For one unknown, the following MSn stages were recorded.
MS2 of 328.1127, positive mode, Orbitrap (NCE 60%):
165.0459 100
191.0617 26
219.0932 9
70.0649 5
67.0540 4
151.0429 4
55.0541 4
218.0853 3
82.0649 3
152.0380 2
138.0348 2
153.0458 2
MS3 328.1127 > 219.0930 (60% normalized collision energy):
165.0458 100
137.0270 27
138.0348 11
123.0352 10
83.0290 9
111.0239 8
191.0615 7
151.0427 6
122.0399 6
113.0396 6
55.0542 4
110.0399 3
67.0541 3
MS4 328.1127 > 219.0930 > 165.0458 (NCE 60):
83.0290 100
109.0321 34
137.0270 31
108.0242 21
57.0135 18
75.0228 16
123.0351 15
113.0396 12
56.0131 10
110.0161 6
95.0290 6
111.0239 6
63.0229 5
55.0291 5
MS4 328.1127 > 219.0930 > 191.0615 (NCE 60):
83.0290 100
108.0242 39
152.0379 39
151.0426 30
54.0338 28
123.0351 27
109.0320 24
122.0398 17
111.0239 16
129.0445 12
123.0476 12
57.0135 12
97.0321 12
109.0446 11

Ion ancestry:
C14H19FN3O3S+ -(C2H7NO2S)-> C12H12FN2O+ -(C4H6)-> C8H6FN2O+
C14H19FN3O3S+ -(C2H7NO2S)-> C12H12FN2O+ -(C2H4)-> C10H8FN2O+
1. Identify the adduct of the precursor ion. [M+H]+
2. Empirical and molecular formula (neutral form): C14H18FN3O3S
3. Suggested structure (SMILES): S(C)(=O)(=O)N(C)C1CCN(c2nc3ccc(F)cc3o2)CC1
